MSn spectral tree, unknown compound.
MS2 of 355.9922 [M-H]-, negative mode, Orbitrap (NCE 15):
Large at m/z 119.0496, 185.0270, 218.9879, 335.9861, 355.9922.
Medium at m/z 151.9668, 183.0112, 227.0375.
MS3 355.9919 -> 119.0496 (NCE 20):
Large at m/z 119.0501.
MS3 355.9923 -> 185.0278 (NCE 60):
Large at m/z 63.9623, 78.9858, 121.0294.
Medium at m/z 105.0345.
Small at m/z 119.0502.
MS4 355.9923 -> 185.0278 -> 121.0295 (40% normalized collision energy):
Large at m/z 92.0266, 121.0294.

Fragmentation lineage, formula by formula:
C12H13Cl2FNO4S- -(C4H4Cl2FNO)-> C8H9O3S-
formula: C12H14Cl2FNO4S
class: Benzene and substituted derivatives / Benzenesulfonyl compounds
smiles: CS(=O)(=O)c1ccc(C(O)C(CF)NC(=O)C(Cl)Cl)cc1
name: Florfenicol
